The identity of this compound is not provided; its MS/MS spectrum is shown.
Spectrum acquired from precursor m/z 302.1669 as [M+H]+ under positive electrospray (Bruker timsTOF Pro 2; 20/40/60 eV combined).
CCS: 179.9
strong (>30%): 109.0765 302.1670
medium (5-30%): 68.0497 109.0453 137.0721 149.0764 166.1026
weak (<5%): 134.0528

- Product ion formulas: 166.1026 C10H13FN+, 109.0765 C6H9N2+, 109.0453 C7H6F+
- What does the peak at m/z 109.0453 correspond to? C7H6F+
- Deduce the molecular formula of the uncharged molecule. C17H20FN3O
- What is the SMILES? Cc1n[nH]c(C)c1CC(=O)N1CCc2cc(F)ccc2C1C
